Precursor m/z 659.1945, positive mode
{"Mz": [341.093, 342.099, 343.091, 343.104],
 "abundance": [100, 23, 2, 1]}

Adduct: [2M+Na]+
Formula: C16H18N2O3S
Rdbe: 9
Instrument: Bruker timsTOF Pro 2
Collision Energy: stepped 20/40/60 eV
Ccs: 253.5
